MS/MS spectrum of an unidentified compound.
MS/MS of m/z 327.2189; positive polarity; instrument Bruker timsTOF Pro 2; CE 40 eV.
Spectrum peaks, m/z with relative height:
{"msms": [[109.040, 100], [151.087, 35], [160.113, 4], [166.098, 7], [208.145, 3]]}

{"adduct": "[M+H]+", "formula": "C19H26N4O", "smiles": "Cc1c(C(=O)N2Cc3ccccc3N(C)CC2C)cnn1C(C)C"}
